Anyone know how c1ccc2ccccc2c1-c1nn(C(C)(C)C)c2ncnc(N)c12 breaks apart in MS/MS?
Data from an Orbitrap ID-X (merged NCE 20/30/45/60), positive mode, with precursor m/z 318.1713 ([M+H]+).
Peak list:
Big peaks at m/z 262.1091 [C15H12N5+], 318.1718 [C19H20N5+].
Mid-size peaks at m/z 190.0655, 218.0719, 235.0984, 245.0829 [C15H9N4+].
Small peaks at m/z 45.0448, 193.0764.
